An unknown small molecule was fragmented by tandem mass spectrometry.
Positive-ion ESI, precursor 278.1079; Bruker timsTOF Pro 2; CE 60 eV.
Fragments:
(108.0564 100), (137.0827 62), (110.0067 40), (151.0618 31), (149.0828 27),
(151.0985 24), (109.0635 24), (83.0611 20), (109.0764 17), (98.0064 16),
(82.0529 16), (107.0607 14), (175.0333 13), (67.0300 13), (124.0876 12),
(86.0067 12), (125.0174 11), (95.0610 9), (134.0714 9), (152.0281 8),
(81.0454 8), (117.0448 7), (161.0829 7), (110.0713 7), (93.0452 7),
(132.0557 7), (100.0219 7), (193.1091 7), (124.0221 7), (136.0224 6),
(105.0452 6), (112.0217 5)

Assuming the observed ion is [M+H]+, M is 278.1079 - 1.0073 = 277.1006 Da.
Mass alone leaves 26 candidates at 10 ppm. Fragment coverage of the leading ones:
C9H16FN5O2S -0.9 ppm, 94%
C12H15N5OS +3.2 ppm, 100%
C9H19N5OS2 -8.9 ppm, 83%
C12H15N5OS (+3.2 ppm, RDBE 8) gives the best fit to the product ions.
Identify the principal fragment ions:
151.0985 C7H11N4+, loss of C5H5NOS
151.0618 C6H7N4O+, loss of C6H9NS
149.0828 C7H9N4+, loss of C5H7NOS
137.0827 C6H9N4+, loss of C6H7NOS
124.0876 C6H10N3+, loss of C6H6N2OS
110.0067 C5H4NS+, loss of C7H12N4O
108.0564 C5H6N3+, loss of C7H10N2OS
98.0064 C4H4NS+, loss of C8H12N4O
86.0067 C3H4NS+, loss of C9H12N4O
Fragmentation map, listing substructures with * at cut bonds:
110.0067 *CC(*)c1nccs1
108.0564 *c1cc(C)nc(N)n1
98.0064 *C(*)c1nccs1
86.0067 *c1nccs1
Verdict: 4-methyl-6-[2-(1,3-thiazol-2-yl)morpholin-4-yl]pyrimidin-2-amine, formula C12H15N5OS, SMILES Cc1cc(N2CCOC(c3nccs3)C2)nc(N)n1.
